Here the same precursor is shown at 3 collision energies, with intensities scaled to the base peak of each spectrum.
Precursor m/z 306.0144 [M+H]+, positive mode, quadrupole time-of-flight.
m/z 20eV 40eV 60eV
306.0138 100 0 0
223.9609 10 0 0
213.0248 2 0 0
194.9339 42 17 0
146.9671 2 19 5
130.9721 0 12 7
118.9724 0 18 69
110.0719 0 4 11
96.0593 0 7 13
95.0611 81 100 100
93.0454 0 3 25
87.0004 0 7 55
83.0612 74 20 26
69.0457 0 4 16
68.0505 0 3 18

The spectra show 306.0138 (C10H13ClN3O2S2+) as the strongest signal at low energy, with 95.0611 (C5H7N2+) taking its place at high energy.
formula: C10H12ClN3O2S2
smiles: Cc1cc(S(=O)(=O)NCc2c[nH]nc2C)sc1Cl
